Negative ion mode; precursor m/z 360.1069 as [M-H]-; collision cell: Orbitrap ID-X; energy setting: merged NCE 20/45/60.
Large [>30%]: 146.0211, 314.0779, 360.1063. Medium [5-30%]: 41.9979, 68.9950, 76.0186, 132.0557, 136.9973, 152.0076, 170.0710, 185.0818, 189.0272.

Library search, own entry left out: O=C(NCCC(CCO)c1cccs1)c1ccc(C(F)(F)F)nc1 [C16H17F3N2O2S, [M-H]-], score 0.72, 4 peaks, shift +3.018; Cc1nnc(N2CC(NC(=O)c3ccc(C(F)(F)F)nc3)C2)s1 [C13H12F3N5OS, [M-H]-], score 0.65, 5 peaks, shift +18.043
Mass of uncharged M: 361.1150
Which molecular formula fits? C17H14F3N5O
Which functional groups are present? amide; pyridine; pyrazole; pyrimidine; trifluoromethyl
Compound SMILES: n1c(C)cc2ncc3c(n12)CCN(C(=O)c1ccc(C(F)(F)F)nc1)C3
